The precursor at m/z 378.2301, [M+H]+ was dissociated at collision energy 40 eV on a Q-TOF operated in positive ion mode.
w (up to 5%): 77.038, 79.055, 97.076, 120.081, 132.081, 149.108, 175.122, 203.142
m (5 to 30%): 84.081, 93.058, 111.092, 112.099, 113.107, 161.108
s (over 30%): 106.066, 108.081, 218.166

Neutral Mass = 377.2216
Precursor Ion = C22H28N5O+
Formula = C22H27N5O
Rdbe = 12
Groups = tertiary amine; benzene ring; pyridine; piperazine
Smiles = n1oc(C(C)N2CCN(Cc3cccnc3C)CC2)nc1-c1ccc(C)cc1
